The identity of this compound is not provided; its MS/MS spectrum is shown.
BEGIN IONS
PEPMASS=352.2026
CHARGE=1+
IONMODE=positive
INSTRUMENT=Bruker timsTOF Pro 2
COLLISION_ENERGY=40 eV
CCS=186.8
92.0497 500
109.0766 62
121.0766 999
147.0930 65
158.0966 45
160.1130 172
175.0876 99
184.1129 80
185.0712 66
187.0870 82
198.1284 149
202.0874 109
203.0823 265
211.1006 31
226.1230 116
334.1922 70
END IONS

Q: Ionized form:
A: [M+H]+
Q: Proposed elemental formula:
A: C21H25N3O2
Q: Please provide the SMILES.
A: Cc1cccc(C(C)C)c1NC(=O)C1CC(=O)N(Cc2ccccn2)C1
